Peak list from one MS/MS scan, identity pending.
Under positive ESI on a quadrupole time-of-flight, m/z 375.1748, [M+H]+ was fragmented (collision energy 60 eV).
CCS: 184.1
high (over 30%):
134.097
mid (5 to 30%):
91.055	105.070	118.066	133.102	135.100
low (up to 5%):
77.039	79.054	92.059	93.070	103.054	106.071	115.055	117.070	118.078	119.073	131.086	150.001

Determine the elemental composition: C20H26N2O3S. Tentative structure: Cc1cc(C)c(C)c(S(=O)(=O)NC(C(=O)N(C)C)c2ccccc2)c1C.
